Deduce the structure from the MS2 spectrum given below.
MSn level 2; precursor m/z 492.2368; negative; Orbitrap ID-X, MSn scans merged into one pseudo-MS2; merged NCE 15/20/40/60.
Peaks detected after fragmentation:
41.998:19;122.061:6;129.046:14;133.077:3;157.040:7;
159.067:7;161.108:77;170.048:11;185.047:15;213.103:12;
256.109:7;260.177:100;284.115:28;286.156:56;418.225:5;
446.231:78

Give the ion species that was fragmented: [M+HCOO]-. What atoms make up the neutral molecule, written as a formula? C24H29N7O2. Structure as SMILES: CCCC(NC(=O)Cc1ccc(-n2cnnn2)cc1)C(=O)Nc1cccc(N2CCCC2)c1.
